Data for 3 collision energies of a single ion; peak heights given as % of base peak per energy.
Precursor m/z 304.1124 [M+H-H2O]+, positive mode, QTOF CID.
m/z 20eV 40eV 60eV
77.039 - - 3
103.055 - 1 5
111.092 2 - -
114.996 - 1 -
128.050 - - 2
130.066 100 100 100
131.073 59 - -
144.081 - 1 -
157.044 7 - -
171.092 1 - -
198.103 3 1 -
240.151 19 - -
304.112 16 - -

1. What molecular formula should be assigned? C15H19N3O3S
2. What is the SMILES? CC(C)n1cnc(S(=O)(=O)Nc2ccccc2C=CCO)c1
